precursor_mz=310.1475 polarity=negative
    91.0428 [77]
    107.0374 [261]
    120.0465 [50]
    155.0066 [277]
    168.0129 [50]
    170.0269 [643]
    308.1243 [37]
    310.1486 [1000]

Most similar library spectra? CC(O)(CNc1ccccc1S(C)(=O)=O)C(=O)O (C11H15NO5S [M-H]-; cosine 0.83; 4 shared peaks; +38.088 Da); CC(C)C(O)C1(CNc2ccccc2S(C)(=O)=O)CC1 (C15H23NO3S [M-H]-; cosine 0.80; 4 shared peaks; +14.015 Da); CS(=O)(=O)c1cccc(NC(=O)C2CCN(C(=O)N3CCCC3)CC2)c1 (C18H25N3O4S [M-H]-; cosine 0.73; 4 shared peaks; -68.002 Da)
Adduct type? [M-H]-
Possible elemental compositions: C16H25NO3S (-2.4 ppm), C9H25N7OS2 (-4.6 ppm), C16H22FNO4 (+4.8 ppm), C14H24F3NOS (+5.5 ppm), C19H21NO3 (+8.5 ppm); 25 CHNOPSFCl formulas within 10 ppm
Chemical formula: C16H25NO3S
Major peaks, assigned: 170.0269 C7H8NO2S-; 168.0129 C7H6NO2S-; 155.0066 C6H5NO2S-; 91.0428 C6H5N-
Contained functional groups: sulfone, alcohol, aniline nitrogen, benzene ring
Name: 2-{3-[(4-methanesulfonylphenyl)amino]propyl}cyclohexan-1-ol
Resolved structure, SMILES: CS(=O)(=O)c1ccc(NCCCC2CCCCC2O)cc1
Instrument: Bruker timsTOF Pro 2
Energy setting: stepped 20/40/60 eV
CCS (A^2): 179.2
